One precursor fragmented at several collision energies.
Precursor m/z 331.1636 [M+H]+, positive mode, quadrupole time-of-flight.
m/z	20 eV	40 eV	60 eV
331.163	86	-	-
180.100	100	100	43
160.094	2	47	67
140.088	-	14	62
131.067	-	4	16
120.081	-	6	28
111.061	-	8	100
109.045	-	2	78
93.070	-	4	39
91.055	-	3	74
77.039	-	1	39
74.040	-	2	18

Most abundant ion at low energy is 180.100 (C8H13F3N+); at high energy it is 111.061 (C7H8F+).
fragments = 180.100 C8H13F3N+, 160.094 C8H12F2N+, 140.088 C8H11FN+, 131.067 C7H9F2+, 120.081 C8H10N+, 111.061 C7H8F+, 93.070 C7H9+, 91.055 C7H7+
formula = C16H21F3N2O2
name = 2-[2,2-dimethyl-3-(trifluoromethyl)pyrrolidin-1-yl]-N-(3-methoxyphenyl)acetamide
smiles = COc1cccc(NC(=O)CN2CCC(C(F)(F)F)C2(C)C)c1
